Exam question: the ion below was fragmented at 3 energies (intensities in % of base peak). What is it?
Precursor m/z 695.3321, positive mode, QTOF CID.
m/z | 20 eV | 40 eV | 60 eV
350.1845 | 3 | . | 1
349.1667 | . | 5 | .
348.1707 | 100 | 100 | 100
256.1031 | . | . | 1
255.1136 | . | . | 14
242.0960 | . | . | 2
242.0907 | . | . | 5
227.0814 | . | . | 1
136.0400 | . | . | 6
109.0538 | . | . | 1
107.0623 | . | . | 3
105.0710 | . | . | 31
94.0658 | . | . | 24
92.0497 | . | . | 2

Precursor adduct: [2M+H]+. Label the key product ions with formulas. 348.1707 C21H22N3O2+; 255.1136 C15H15N2O2+; 105.0710 C8H9+; 94.0658 C6H8N+. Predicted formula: C21H21N3O2. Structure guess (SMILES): Cc1ccccc1CN(Cc1cccnc1)C(=O)c1ccn(C)c(=O)c1.
